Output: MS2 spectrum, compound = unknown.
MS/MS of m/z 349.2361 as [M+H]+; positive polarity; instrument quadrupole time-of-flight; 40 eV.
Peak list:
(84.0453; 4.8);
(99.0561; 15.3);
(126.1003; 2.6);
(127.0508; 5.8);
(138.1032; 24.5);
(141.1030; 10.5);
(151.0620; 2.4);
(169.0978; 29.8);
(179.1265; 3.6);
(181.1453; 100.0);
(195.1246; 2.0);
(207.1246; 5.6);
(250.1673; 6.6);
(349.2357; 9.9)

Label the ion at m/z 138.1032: C7H12N3+. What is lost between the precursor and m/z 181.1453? C8H12N2O2. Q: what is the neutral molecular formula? C17H28N6O2. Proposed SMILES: CC(C)N1CCC(NC(=O)N2CCn3c(nnc3C(C)(C)C)C2)C1=O.
